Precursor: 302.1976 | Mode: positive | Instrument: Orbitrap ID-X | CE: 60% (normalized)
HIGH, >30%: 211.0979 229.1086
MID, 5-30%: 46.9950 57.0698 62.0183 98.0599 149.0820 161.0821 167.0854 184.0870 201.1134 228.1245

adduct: [M+H]+
neutral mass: 301.1903
precursor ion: C16H24N5O+
fragments: 229.1086 C12H13N4O+, 228.1245 C12H14N5+, 211.0979 C12H11N4+, 201.1134 C11H13N4+, 184.0870 C11H10N3+, 161.0821 C8H9N4+, 98.0599 C5H8NO+, 57.0698 C4H9+
diagnostic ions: 57.0698 = butyl cation
formula: C16H23N5O
rdbe: 8
groups: amide; pyridine; pyrrolidine; imidazole
smiles: C(C)(C)(C)NC(=O)C1CCN(c2nc3cccnc3n2C)C1
